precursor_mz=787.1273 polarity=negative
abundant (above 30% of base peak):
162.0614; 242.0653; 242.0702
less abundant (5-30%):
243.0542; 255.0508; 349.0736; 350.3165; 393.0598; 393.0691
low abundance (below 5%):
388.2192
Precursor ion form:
[2M-H]-
Which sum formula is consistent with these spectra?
C14H19FN2O6S2
Molecular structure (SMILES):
CN(C)S(=O)(=O)C1CCCN(S(=O)(=O)c2cc(F)cc(C(=O)O)c2)C1
Known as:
3-{[3-(dimethylsulfamoyl)piperidin-1-yl]sulfonyl}-5-fluorobenzoic acid
MS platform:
Bruker timsTOF Pro 2
Which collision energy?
60 eV
CCS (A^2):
269.3
